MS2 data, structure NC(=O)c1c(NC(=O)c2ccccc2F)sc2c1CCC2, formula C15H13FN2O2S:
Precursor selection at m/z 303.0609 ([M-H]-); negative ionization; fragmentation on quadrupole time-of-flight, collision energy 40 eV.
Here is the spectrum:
> 285.050 / 25 (C15H10FN2OS-)
> 164.018 / 84 (C8H6NOS-)
> 137.031 / 91 (C7H7NS-)
> 136.022 / 93 (C7H6NS-)
> 111.028 / 100
> 109.010 / 4
> 95.030 / 32 (C6H4F-)
> 95.026 / 4
